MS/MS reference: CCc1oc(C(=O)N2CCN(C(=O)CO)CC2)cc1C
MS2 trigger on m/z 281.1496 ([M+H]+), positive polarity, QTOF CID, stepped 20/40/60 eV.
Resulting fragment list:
* 77.039 -> 2 (C6H5+);
* 79.055 -> 7 (C6H7+);
* 81.070 -> 7 (C6H9+);
* 113.072 -> 5 (C5H9N2O+);
* 122.037 -> 2 (C7H6O2+);
* 137.060 -> 100 (C8H9O2+);
* 171.077 -> 4 (C7H11N2O3+);
* 195.065 -> 4;
* 281.150 -> 6 (C14H21N2O4+)
CCS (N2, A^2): 169.1
